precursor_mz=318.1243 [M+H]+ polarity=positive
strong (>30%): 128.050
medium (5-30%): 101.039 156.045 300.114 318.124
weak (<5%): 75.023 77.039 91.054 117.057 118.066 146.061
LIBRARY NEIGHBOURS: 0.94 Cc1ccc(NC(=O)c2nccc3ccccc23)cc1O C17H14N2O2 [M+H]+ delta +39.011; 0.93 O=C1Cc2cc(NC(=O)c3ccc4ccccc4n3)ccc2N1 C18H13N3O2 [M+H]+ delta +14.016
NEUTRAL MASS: 317.1164
FORMULA: C19H15N3O2
FRAGMENTS: 300.114 C19H14N3O+; 156.045 C10H6NO+; 128.050 C9H6N+; 101.039 C8H5+
SMILES: O=C1CCc2cc(NC(=O)c3ccc4ccccc4n3)ccc2N1
INSTRUMENT: Bruker timsTOF Pro 2
COLLISION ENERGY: stepped 20/40/60 eV
CCS: 182.0
